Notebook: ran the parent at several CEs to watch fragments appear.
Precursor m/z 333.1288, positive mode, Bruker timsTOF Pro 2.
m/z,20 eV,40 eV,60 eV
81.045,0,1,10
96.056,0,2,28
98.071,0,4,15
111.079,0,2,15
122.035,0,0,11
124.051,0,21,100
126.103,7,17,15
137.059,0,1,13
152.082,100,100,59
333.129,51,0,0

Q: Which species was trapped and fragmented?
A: [M+H]+
Q: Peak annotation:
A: 126.103 C6H12N3+, 124.051 C5H6N3O+, 122.035 C5H4N3O+, 98.071 C4H8N3+, 96.056 C4H6N3+
Q: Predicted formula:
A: C12H15F3N6O2
Q: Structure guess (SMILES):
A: CCc1cc(NC(=O)NC(C)c2nc(C(F)(F)F)no2)n(C)n1
